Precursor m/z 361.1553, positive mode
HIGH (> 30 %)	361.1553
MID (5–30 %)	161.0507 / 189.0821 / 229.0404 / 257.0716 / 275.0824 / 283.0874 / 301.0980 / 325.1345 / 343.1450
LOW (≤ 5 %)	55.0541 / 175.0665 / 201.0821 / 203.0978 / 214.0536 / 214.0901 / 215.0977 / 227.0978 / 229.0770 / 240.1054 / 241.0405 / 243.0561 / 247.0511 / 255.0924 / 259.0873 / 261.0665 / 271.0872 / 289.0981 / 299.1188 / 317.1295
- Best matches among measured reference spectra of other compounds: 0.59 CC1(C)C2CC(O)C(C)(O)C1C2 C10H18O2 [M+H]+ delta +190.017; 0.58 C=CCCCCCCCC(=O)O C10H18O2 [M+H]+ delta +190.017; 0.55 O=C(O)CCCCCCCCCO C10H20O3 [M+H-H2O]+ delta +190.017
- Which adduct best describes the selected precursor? [M+H]+
- What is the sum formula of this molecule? C19H21FN2O4
- Which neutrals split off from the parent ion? H4O2 (two waters) to 325.1345
- Based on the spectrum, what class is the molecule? Quinolines and derivatives / Quinoline carboxylic acids
- Propose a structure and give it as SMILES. CC1CCc2c(N3CCC(O)CC3)c(F)cc3c(=O)c(C(=O)O)cn1c23
- Structure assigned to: nadifloxacin
- Instrument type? Orbitrap ID-X
- Collision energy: NCE 20/60 merged
